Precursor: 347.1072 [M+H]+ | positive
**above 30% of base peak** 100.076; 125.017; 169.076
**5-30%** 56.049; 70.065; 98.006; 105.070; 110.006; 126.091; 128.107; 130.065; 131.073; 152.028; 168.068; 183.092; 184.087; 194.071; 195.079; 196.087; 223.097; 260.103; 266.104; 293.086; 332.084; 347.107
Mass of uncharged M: 346.1001. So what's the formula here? C18H14N6S. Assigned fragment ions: 332.084 C17H12N6S+; 105.070 C8H9+. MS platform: Orbitrap ID-X. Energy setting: NCE 60%.
